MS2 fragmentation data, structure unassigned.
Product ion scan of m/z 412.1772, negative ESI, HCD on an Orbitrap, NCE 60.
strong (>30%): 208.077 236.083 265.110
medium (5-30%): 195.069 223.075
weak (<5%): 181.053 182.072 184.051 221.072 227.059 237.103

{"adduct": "[M-H]-", "neutral_mass": "413.1852", "fragments": "265.110 C15H13N4O-; 237.103 C15H13N2O-; 236.083 C14H10N3O-; 223.075 C13H9N3O-; 221.072 C14H9N2O-", "formula": "C24H23N5O2", "smiles": "CCc1cccc(NC(=O)N2CCc3nc4cc(-c5ccccc5)[nH]n4c(=O)c3C2)c1"}
